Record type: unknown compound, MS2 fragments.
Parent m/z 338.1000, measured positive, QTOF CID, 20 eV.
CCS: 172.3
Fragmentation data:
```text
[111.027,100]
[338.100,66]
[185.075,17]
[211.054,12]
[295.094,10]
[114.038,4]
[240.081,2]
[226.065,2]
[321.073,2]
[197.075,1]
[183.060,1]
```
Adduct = [M+H]+
Formula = C15H19N3O2S2
Smiles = Cc1csc(C2CN(C(=O)NCc3cscc3C)CCO2)n1
